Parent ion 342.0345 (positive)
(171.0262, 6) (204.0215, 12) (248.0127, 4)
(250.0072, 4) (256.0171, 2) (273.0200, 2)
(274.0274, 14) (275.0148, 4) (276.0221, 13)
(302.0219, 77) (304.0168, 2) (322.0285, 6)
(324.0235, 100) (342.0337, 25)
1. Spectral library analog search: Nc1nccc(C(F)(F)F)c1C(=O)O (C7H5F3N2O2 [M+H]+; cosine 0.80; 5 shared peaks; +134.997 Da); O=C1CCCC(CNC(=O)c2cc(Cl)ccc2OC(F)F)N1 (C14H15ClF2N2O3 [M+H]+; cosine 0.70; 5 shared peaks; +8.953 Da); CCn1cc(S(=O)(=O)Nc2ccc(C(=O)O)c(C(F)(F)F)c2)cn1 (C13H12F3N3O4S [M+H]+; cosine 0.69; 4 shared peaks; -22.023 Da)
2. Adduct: [M+H]+
3. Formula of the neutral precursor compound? C15H10ClF2NO4
4. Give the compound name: 2-chloro-5-[3-(difluoromethoxy)benzamido]benzoic acid
5. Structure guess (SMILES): O=C(Nc1ccc(Cl)c(C(=O)O)c1)c1cccc(OC(F)F)c1
6. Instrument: Bruker timsTOF Pro 2
7. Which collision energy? 20 eV
8. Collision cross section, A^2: 179.2
